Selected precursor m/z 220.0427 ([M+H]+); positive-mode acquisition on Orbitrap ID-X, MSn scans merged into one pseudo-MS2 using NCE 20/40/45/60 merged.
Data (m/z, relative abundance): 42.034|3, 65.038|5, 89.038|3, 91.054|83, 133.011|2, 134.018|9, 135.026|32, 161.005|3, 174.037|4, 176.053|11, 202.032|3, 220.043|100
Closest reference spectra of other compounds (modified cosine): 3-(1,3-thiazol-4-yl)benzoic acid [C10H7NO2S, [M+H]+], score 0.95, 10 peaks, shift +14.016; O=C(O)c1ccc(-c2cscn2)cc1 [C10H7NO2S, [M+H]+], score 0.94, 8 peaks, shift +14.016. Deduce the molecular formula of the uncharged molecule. C11H9NO2S. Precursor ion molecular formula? C11H10NO2S+. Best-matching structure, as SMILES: Cc1nc(-c2ccc(C(=O)O)cc2)cs1.
